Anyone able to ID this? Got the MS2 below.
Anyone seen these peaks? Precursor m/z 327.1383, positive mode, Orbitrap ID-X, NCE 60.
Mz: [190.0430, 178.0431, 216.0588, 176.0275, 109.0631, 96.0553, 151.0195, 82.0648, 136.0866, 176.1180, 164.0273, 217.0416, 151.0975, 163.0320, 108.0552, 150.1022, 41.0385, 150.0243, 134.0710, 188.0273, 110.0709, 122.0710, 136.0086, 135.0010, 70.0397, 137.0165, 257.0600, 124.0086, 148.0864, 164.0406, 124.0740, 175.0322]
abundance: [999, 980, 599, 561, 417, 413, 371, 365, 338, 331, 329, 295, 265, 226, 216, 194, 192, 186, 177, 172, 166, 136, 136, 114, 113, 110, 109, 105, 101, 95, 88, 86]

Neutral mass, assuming [M+H]+: 327.1383 - 1.0073 = 326.1310 Da.
Searched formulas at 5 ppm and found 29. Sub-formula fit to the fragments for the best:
C14H20FN4O2P +0.7 ppm, 98%
C16H18N6S -1.0 ppm, 100%
C13H19FN6OS -4.6 ppm, 99%
Assigned: C16H18N6S; ppm error -1.0; rings + double bonds 11.
Major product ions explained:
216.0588 C11H10N3S+, loss of C5H9N3
190.0430 C9H8N3S+, loss of C7H11N3
178.0431 C8H8N3S+, loss of C8H11N3
176.0275 C8H6N3S+, loss of C8H13N3
151.0195 C6H5N3S+, loss of C10H14N3
109.0631 C5H7N3+, loss of C11H12N3S
96.0553 C4H6N3+, loss of C12H13N3S
Explained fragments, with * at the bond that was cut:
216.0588 *C1CCN(c2ncnc3sccc23)CC1
151.0195 *N(*)c1ncnc2sccc12
109.0631 *c1nncn1C1CC1
Taken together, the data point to c1nc(N2CCC(c3nncn3C3CC3)CC2)c2ccsc2n1 (C16H18N6S).
